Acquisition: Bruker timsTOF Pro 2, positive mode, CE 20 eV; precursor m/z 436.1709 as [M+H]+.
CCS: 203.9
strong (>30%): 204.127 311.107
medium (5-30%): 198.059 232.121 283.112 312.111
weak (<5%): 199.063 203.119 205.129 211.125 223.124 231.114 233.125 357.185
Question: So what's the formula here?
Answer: C21H26FN3O4S
Question: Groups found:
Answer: amide; aniline nitrogen; sulfonamide; benzene ring; aryl fluoride
Question: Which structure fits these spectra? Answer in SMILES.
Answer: CCN(CC(=O)NCc1ccc(F)cc1)C(=O)CN(c1ccccc1C)S(C)(=O)=O
Question: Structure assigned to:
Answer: 2-{N-ethyl-2-[N-(2-methylphenyl)methanesulfonamido]acetamido}-N-[(4-fluorophenyl)methyl]acetamide
